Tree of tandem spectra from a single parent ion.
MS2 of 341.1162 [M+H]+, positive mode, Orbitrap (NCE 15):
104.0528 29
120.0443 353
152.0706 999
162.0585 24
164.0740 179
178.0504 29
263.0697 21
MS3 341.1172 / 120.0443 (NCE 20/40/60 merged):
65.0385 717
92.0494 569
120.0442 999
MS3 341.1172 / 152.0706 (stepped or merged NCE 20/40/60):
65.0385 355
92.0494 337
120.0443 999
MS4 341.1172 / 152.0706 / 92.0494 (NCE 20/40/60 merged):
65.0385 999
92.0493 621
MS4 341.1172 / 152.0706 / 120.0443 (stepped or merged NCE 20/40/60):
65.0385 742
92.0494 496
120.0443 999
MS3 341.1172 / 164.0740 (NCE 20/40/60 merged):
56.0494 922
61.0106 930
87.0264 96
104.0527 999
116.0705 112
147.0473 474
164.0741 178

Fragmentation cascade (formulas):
C15H21N2O5S+, minus C8H15NO4S gives C7H6NO+
C15H21N2O5S+, minus C7H11NO3S gives C8H10NO2+, minus C2H4O2 gives C6H6N+
C15H21N2O5S+, minus C7H11NO3S gives C8H10NO2+, minus CH4O gives C7H6NO+
C15H21N2O5S+, minus C9H7NO3 gives C6H14NO2S+
formula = C15H20N2O5S
class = Amino acids, peptides, and analogues
smiles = c1ccc(NC(=O)NC(CCSC)C(=O)OC)c(C(=O)OC)c1
